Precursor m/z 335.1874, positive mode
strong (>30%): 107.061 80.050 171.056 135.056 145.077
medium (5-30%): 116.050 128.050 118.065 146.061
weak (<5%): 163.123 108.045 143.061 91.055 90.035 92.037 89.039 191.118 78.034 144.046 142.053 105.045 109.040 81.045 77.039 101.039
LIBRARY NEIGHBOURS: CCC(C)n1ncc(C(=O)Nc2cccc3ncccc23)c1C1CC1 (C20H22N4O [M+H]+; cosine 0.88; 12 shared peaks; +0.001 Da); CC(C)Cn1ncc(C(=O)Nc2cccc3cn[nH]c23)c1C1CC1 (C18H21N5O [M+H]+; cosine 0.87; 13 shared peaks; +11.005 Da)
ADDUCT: [M+NH4]+
CANDIDATE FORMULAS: C17H20FN3O2 (-1.2 ppm), C12H23N5O3S (+4.5 ppm), C11H25ClFN3O4 (+5.7 ppm), C13H24N3O4P (+9.9 ppm), C12H26ClF2N3S (+10.0 ppm); 30 CHNOPSFCl formulas within 10 ppm
FORMULA: C17H20FN3O2
FRAGMENTS: 135.056 C7H7N2O+, 128.050 C9H6N+, 118.065 C8H8N+, 116.050 C8H6N+, 107.061 C6H7N2+
SMILES: CC(C)c1cc(C(=O)NC2CCOc3ccc(F)cc32)nn1C
INSTRUMENT: Bruker timsTOF Pro 2
COLLISION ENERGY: 60 eV
CCS: 190.0
